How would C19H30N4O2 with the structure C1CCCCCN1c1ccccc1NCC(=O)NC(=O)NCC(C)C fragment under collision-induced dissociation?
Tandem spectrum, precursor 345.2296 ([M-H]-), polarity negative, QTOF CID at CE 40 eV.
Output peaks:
<pre>
(102.034 4)
(147.056 6)
(228.151 100)
(246.163 83)
(247.161 3)
(247.175 3)
</pre>
CCS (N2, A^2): 191.3
